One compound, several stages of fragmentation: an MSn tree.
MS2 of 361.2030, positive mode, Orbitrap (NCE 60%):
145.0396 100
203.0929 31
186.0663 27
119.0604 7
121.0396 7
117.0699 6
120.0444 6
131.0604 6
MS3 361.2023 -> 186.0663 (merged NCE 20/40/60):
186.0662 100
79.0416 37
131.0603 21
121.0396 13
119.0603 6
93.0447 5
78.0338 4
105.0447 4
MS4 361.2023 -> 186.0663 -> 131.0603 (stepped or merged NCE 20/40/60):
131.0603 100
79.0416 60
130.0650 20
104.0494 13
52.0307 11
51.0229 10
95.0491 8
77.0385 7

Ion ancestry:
C22H25N4O+ -(C12H17N)-> C10H8N3O+ -(C2HNO)-> C8H7N2+
ADDUCT	[M+H]+
FORMULA	C22H24N4O
SMILES	Cc1c(C(=O)NC(C)c2ccc3c(c2)CCCC3)cnn1-c1ccncc1
